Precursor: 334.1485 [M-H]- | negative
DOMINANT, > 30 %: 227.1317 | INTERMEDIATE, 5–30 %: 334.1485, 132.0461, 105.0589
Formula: C18H25NO3S
Fragments: 227.1317 C15H17NO-; 132.0461 C8H6NO-; 105.0589 C7H7N-
Name: N-{3-[(2-methoxyethanesulfinyl)methyl]phenyl}bicyclo[2.2.1]heptane-2-carboxamide
Smiles: COCCS(=O)Cc1cccc(NC(=O)C2CC3CCC2C3)c1
Instrument: Bruker timsTOF Pro 2
Collision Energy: stepped 20/40/60 eV
Ccs: 182.9
